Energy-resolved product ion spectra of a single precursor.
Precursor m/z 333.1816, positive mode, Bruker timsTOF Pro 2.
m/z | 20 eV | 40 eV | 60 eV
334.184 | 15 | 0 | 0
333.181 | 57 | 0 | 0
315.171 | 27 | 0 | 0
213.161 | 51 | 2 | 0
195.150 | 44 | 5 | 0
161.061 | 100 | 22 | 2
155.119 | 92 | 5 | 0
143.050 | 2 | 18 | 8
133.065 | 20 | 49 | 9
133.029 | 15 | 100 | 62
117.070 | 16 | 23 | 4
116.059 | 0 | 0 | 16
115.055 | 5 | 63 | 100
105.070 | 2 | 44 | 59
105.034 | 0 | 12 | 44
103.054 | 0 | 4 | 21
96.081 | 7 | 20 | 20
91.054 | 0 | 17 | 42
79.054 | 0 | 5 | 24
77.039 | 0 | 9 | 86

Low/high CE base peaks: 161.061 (C10H9O2+) / 115.055 (C9H7+).
Q: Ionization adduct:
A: [M+H]+
Q: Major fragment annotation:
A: 315.171 C18H23N2O3+, 161.061 C10H9O2+, 155.119 C8H15N2O+, 143.050 C10H7O+, 133.065 C9H9O+, 133.029 C8H5O2+, 117.070 C9H9+, 115.055 C9H7+
Q: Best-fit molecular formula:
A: C18H24N2O4
Q: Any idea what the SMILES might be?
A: CNC(=O)CC1(O)CCCN(C(=O)c2ccccc2OC2CC2)C1
